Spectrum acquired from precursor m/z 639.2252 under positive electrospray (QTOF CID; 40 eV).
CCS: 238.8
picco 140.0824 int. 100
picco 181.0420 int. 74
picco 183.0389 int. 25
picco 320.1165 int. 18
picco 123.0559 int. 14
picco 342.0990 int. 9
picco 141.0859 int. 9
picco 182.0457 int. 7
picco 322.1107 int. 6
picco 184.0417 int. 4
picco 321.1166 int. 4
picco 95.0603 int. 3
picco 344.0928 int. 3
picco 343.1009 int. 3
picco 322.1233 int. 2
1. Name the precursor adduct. [2M+H]+
2. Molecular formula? C16H18ClN3O2
3. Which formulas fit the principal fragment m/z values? 320.1165 C16H19ClN3O2+, 181.0420 C10H10ClO+, 140.0824 C6H10N3O+, 123.0559 C6H7N2O+, 95.0603 C5H7N2+
4. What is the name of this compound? N-(8-chloro-2,3,4,5-tetrahydro-1-benzoxepin-5-yl)-2-(5-methyl-1H-pyrazol-3-yl)acetamide
5. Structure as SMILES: Cc1cc(CC(=O)NC2CCCOc3cc(Cl)ccc32)n[nH]1
